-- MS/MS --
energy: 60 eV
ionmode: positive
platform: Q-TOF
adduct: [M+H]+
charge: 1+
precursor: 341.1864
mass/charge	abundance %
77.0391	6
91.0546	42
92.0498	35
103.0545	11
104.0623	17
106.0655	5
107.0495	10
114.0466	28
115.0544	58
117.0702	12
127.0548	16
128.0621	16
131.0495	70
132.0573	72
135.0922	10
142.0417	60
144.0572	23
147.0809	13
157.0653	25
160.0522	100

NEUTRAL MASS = 340.1787
PRECURSOR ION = C20H25N2O3+
FRAGMENTS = 160.0522 C10H8O2+; 142.0417 C10H6O+; 132.0573 C9H8O+; 131.0495 C9H7O+; 115.0544 C9H7+
DIAGNOSTIC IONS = 91.0546 = benzyl/tropylium
FORMULA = C20H24N2O3
RDBE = 10
GROUPS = amide; methoxy; benzene ring; pyridine
NAME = N-(2-methoxyethyl)-2-(4-methoxyphenyl)-N-[(pyridin-2-yl)methyl]cyclopropane-1-carboxamide
SMILES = COCCN(Cc1ccccn1)C(=O)C1CC1c1ccc(OC)cc1
